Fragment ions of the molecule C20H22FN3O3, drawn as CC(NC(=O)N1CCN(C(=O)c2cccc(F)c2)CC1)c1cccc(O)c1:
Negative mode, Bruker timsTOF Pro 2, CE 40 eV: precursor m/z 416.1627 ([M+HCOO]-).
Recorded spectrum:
(95.0303, 78) <C6H4F->; (111.0564, 46) <C5H7N2O->; (119.0504, 885) <C8H7O->; (134.0615, 26) <C8H8NO->; (138.0360, 110) <C7H5FNO->; (162.0563, 360) <C9H8NO2->; (164.0520, 42) <C9H7FNO->; (207.0938, 1000) <C11H12FN2O->; (327.1513, 21); (370.1570, 289) <C20H21FN3O3->
CCS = 198.5
